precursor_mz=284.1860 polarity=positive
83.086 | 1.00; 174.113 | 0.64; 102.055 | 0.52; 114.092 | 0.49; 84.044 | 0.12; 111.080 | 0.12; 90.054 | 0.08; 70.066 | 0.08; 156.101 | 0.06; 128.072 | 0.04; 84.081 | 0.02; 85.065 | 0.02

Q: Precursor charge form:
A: [M+H]+
Q: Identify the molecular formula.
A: C15H25NO4
Q: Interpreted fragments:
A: 174.113 C8H16NO3+, 102.055 C4H8NO2+, 83.086 C6H11+
Q: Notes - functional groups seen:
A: carboxylic acid; amide
Q: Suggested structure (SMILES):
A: O=C(O)CCN(C(=O)CC1CCCC1)C1CCOCC1
Q: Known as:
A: 3-[2-cyclopentyl-N-(oxan-4-yl)acetamido]propanoic acid
Q: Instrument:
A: Bruker timsTOF Pro 2
Q: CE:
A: 40 eV
Q: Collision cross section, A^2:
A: 165.8
